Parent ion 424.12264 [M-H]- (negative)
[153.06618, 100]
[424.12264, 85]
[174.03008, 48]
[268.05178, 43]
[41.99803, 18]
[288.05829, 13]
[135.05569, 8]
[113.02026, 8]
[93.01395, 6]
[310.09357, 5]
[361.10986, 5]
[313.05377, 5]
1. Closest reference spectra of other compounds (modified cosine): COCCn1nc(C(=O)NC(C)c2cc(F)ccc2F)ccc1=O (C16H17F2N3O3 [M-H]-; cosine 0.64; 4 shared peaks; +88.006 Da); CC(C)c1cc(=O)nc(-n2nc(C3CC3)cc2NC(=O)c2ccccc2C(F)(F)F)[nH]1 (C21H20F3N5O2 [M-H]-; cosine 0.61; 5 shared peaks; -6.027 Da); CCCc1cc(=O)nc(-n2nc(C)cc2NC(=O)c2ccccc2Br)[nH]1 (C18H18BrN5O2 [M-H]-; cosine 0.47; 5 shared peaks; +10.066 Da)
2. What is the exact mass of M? 425.1299
3. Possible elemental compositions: C21H17F2N5O3 (-0.1 ppm), C17H24N5O4PS (+3.0 ppm), C13H29FNO9PS (+3.4 ppm); 100 CHNOPSFCl formulas within 5 ppm
4. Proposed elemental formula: C21H17F2N5O3
5. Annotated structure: CC(C)c1cc(=O)nc(-n2nc(-c3ccco3)cc2NC(=O)c2ccc(F)cc2F)[nH]1
6. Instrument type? Orbitrap ID-X
7. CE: stepped or merged NCE 20/45/60
